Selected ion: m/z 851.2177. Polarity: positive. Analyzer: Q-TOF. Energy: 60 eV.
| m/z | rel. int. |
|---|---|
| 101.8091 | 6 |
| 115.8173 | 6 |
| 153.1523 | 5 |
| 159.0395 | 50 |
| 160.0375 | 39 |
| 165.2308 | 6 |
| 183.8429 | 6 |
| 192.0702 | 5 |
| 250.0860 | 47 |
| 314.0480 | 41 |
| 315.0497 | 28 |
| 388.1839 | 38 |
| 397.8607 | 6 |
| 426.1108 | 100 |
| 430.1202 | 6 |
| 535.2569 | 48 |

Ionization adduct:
[2M+H]+
State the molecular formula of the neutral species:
C21H19N3O5S
Proposed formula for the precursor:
C42H39N6O10S2+
What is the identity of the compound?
N-{4-[(3,4-dimethyl-1,2-oxazol-5-yl)sulfamoyl]phenyl}-3-methyl-1-benzofuran-2-carboxamide
Write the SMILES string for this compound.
Cc1noc(NS(=O)(=O)c2ccc(NC(=O)c3oc4ccccc4c3C)cc2)c1C
